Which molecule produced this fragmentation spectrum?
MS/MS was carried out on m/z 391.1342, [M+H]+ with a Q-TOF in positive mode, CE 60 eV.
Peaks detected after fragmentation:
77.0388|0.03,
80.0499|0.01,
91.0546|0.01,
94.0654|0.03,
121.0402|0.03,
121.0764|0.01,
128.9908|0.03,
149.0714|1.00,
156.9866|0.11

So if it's [M+H]+, the molecule itself is 391.1342 - 1.0073 = 390.1269 Da.
Only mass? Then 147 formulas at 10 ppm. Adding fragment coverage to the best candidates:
C15H22N2O10 -1.3 ppm, 100%
C14H17F3N6O4 +1.5 ppm, 100%
C19H20ClFN4O2 +2.7 ppm, 100%
Same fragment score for C19H20ClFN4O2 and C15H22N2O10; reported formula C19H20ClFN4O2 (error +2.7 ppm, RDBE 11).
Which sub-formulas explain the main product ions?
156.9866 C7H3ClFO+, loss of C12H18N4O
149.0714 C8H9N2O+, loss of C11H12ClFN2O
Possible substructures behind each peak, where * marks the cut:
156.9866 *C(=O)c1ccc(Cl)cc1F
149.0714 *C(=O)c1[nH]nc2c1CCCC2
Pretty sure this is 3-[4-(4-chloro-2-fluorobenzoyl)piperazine-1-carbonyl]-4,5,6,7-tetrahydro-2H-indazole, C19H20ClFN4O2, SMILES O=C(c1ccc(Cl)cc1F)N1CCN(C(=O)c2[nH]nc3c2CCCC3)CC1.
